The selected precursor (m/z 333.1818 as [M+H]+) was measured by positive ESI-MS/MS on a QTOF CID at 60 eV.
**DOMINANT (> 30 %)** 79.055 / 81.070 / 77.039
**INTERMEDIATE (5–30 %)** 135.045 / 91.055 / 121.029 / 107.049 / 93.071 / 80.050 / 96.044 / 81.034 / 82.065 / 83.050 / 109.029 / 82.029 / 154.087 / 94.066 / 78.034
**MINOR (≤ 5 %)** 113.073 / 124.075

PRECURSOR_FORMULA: C18H25N2O4+
Neutral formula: C18H24N2O4
Which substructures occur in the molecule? urea, benzene ring
Assigned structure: O=C(NCCC1COc2ccccc2O1)N1CC2(CCOCC2)C1
